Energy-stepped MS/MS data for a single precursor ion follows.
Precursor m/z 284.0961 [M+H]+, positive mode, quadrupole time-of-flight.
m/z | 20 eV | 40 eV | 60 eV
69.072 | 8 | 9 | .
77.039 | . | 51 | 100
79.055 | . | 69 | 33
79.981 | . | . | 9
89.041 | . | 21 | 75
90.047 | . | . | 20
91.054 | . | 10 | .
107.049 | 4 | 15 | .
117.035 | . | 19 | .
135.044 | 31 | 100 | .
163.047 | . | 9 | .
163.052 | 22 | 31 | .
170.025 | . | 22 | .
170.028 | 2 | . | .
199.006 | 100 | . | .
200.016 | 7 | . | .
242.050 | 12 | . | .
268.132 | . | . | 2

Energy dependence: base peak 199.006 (C8H7O4S+) at low CE -> 77.039 (C6H5+) at high CE.
fragments: 242.050 C10H12NO4S+; 199.006 C8H7O4S+; 135.044 C8H7O2+; 107.049 C7H7O+; 91.054 C7H7+; 79.055 C6H7+; 77.039 C6H5+
formula: C13H17NO4S
smiles: C=CCC(C)NS(=O)(=O)c1cccc(CC(=O)O)c1
